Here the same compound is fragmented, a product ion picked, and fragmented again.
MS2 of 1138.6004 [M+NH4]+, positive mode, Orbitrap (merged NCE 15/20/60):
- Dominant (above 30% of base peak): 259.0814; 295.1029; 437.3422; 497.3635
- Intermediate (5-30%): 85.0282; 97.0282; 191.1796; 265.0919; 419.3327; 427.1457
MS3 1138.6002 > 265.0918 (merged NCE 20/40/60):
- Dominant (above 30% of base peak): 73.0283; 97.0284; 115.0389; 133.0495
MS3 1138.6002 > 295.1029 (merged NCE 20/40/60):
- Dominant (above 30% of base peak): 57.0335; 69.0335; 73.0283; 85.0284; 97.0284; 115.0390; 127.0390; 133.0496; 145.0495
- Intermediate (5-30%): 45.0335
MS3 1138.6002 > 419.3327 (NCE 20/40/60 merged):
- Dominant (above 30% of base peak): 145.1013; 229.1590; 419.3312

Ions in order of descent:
C54H92NO24+ -(C44H75NO16)-> C10H17O8+
C54H92NO24+ -(C43H73NO15)-> C11H19O9+
1. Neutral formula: C54H88O24
2. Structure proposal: CC(=O)OC1CC(C)(C)CC2C13C(O)CC1(C)C4(C)CCC5C(C)(C)C(OC6OCC(OC7OC(CO)C(O)C(O)C7OC7OCC(O)C(O)C7O)C(O)C6OC6OC(CO)C(O)C(O)C6O)CCC5(C)C4CCC21OC3O
3. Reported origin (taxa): Anagallis arvensis
